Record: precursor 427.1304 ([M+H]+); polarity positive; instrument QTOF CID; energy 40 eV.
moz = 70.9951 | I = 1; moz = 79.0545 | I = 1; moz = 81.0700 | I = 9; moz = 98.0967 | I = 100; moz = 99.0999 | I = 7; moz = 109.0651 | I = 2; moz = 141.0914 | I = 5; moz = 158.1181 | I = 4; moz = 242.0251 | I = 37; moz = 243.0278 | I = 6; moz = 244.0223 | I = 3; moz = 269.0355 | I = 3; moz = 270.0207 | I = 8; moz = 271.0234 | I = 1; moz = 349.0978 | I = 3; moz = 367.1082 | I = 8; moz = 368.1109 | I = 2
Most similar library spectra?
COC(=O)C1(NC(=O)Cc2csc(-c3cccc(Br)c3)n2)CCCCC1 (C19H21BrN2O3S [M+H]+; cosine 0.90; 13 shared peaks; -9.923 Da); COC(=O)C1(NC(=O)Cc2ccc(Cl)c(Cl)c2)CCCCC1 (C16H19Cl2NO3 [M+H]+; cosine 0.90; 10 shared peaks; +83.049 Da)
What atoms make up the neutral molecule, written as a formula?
C20H21F3N2O3S
Anyone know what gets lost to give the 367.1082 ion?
C2H4O2
What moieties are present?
ester, amide, methoxy, benzene ring, thiazole, trifluoromethyl
Identify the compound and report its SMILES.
COC(=O)C1(NC(=O)Cc2csc(-c3ccc(C(F)(F)F)cc3)n2)CCCCC1
